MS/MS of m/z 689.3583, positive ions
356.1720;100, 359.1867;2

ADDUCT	[2M+Na]+
NEUTRAL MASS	333.1841
FORMULA	C21H23N3O
INSTRUMENT	Bruker timsTOF Pro 2
COLLISION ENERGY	stepped 20/40/60 eV
CCS	261.1
